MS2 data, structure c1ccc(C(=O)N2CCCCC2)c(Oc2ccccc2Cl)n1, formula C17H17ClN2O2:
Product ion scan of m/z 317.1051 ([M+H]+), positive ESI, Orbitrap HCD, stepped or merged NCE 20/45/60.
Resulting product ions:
> 30 %: 232.0159 [C12H7ClNO2+], 317.1047 [C17H18ClN2O2+]
5–30 %: 169.0520, 204.0209 [C11H7ClNO+]
≤ 5 %: 78.0335 [C5H4N+], 106.0284 [C6H4NO+], 140.0491 [C10H6N+], 149.0150, 176.0259 [C10H7ClN+], 197.0467
